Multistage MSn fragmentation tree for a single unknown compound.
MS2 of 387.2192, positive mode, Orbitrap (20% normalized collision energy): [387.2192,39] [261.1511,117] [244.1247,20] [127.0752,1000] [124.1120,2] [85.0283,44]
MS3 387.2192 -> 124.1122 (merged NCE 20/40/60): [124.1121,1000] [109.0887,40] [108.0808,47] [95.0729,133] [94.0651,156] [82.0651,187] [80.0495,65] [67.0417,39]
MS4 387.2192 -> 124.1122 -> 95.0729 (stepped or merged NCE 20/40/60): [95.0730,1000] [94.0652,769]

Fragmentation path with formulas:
C21H28FN4O2+ -(C13H14FN3O2)-> C8H14N+ -(C2H5)-> C6H9N+
Question: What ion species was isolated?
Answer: [M+H]+
Question: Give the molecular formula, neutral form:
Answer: C21H27FN4O2
Question: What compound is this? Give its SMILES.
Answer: N#Cc1cnc(N2CCC(C3(NC(=O)CCC4CCCO4)CC3)CC2)c(F)c1
